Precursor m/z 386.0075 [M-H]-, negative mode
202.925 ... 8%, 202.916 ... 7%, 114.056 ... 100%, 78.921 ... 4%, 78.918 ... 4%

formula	C15H18BrNO4S
rdbe	7
smiles	c1cc(Br)ccc1S(=O)CCCC(=O)N1CCCC1C(=O)O
instrument	Bruker timsTOF Pro 2
collision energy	40 eV
ccs	177.1
